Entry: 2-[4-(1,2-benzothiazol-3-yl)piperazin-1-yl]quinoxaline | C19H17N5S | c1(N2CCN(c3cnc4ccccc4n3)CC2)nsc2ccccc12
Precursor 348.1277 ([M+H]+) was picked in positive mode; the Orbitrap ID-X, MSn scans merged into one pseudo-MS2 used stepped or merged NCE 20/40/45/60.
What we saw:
75.0228 ... 3
102.0337 ... 3
109.0106 ... 5
120.0443 ... 5
129.0446 ... 14 <C8H5N2+>
130.0399 ... 13
132.0682 ... 3
134.0058 ... 6 <C7H4NS+>
136.0215 ... 8 <C7H6NS+>
145.0759 ... 13
147.0553 ... 7
150.0372 ... 4
172.0869 ... 64 <C10H10N3+>
177.0481 ... 45 <C9H9N2S+>
198.1026 ... 3 <C12H12N3+>
348.1272 ... 100 <C19H18N5S+>
